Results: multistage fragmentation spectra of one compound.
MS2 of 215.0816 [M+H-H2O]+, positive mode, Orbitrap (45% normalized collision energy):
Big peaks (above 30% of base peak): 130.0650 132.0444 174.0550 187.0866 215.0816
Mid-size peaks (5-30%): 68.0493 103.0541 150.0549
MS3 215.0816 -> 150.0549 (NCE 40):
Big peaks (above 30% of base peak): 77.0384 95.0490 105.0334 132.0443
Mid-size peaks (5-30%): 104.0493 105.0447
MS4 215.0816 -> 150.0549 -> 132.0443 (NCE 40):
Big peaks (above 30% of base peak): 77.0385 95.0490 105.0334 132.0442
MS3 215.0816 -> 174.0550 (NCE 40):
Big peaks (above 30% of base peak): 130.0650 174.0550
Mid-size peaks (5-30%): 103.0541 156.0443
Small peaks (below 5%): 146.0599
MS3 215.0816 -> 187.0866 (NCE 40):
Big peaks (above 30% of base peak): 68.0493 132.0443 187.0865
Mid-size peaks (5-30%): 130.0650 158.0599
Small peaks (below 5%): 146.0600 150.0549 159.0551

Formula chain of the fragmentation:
C12H11N2O2+ -(C2H3N)-> C10H8NO2+
C12H11N2O2+ -(CO)-> C11H11N2O+
1. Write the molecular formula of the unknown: C12H12N2O3
2. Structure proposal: O=C(O)CCc1nc2ccccc2c(=O)n1C
